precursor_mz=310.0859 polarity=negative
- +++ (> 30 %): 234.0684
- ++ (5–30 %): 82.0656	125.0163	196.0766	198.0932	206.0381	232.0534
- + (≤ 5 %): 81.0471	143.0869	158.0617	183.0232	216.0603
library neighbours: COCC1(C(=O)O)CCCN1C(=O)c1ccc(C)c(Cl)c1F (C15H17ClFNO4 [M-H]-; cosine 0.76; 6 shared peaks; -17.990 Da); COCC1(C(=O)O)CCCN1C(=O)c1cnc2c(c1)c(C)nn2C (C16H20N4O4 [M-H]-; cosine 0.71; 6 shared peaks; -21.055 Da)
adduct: [M-H]-
candidate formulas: C14H18FN3S2 (+1.8 ppm), C15H18ClNO4 (+2.4 ppm), C13H20ClF2NOS (+3.1 ppm), C19H12F3N (+3.2 ppm), C11H11F2N7O2 (-3.4 ppm); 49 CHNOPSFCl formulas within 10 ppm
formula: C15H18ClNO4
precursor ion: C15H17ClNO4-
rdbe: 7
groups: carboxylic acid; amide; methoxy; benzene ring; pyrrolidine; aryl chloride
smiles: COCC1(C(=O)O)CCCN1C(=O)c1ccc(C)c(Cl)c1
instrument: Bruker timsTOF Pro 2
collision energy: 40 eV
ccs: 170.5
